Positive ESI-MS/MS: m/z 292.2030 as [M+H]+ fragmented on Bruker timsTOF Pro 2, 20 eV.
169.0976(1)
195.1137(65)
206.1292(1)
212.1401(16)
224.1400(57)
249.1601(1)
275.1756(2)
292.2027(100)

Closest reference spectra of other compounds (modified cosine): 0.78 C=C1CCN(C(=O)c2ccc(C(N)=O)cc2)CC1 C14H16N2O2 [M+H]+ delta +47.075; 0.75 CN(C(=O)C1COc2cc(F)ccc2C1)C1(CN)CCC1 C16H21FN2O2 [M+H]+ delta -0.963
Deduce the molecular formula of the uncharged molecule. C16H25N3O2
Precursor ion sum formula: C16H26N3O2+
Single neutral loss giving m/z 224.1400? C5H8
Structural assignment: CC(C)(C)c1nc(C(=O)N2CCNCCC23CCC3)co1
What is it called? 5-(2-tert-butyl-1,3-oxazole-4-carbonyl)-5,8-diazaspiro[3.6]decane
